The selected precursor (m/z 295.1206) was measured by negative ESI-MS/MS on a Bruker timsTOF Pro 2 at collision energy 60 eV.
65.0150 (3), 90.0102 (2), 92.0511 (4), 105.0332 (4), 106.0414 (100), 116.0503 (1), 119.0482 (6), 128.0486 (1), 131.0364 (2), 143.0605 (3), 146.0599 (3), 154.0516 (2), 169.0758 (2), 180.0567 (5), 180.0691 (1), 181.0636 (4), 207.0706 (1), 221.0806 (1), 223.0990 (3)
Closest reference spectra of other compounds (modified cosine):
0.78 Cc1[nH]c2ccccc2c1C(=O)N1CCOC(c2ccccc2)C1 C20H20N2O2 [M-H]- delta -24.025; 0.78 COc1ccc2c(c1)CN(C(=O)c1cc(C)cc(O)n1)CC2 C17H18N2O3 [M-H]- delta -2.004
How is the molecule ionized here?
[M-H]-
Formulas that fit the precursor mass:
C16H16N4O2 (+1.9 ppm), C12H21FO7 (+2.5 ppm), C16H24OS2 (+3.4 ppm); 29 CHNOPSFCl formulas within 10 ppm
Provide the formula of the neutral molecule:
C16H16N4O2
Annotate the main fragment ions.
92.0511 C6H6N-
Structure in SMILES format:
CCn1cc(-c2nn(-c3ccccc3)cc2C(=O)O)c(C)n1
Give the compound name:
1'-ethyl-3'-methyl-1-phenyl-1H,1'H-[3,4'-bipyrazole]-4-carboxylic acid
